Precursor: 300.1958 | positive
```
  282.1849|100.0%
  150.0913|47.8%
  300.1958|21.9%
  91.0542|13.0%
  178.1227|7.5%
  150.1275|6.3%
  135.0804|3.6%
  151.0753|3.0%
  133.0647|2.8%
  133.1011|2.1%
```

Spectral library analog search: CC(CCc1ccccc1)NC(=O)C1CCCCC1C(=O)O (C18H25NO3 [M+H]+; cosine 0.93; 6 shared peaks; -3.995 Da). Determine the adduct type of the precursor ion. [M+H]+. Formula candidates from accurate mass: C19H25NO2 (0.0 ppm), C12H25N7S (-2.3 ppm), C16H26FNO3 (-3.8 ppm); 9 CHNOPSFCl formulas within 5 ppm. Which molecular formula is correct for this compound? C19H25NO2. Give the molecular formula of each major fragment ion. 282.1849 C19H24NO+; 178.1227 C11H16NO+; 150.1275 C10H16N+; 150.0913 C9H12NO+; 91.0542 C7H7+. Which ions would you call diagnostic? 91.0542 = benzyl/tropylium. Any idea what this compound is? Lopac-N-153. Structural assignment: CC(CCc1ccccc1)NC(C)C(O)c1ccc(O)cc1. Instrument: Orbitrap ID-X. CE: 20% (normalized).
